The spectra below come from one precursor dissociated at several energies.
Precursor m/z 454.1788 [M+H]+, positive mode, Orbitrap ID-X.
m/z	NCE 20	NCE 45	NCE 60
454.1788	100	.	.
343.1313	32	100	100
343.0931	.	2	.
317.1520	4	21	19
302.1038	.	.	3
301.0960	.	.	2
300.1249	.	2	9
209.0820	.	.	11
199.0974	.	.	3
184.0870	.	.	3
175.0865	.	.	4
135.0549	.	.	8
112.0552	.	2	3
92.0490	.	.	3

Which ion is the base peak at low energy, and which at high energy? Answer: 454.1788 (C25H21FN7O+) and 343.1313 (C19H15N6O+), respectively.
{"fragments": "343.1313 C19H15N6O+, 209.0820 C12H9N4+", "formula": "C25H20FN7O", "smiles": "Cn1cc(-c2ccc3c(Nc4cccc(NC(=O)Nc5cccc(F)c5)c4)ncnc3c2)cn1", "name": "SP-96"}
